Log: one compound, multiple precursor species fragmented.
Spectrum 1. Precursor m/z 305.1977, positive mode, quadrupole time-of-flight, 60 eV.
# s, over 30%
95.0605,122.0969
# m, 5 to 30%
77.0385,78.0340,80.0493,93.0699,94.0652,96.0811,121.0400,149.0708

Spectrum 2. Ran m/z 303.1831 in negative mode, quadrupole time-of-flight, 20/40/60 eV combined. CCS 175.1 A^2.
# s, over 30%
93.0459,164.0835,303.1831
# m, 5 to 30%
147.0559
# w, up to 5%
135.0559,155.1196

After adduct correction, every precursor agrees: 304.1904 from 305.1977 as [M+H]+; 304.1904 from 303.1831 as [M-H]-.
- Neutral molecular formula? C16H24N4O2
- Annotate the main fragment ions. from the [M+H]+ precursor, 122.0969 C8H12N+; 121.0400 C6H5N2O+; 95.0605 C5H7N2+; 80.0493 C5H6N+; 77.0385 C6H5+
- Suggested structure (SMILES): N(C(=O)CCNC(=O)CCC1CCNCC1)c1cccnc1
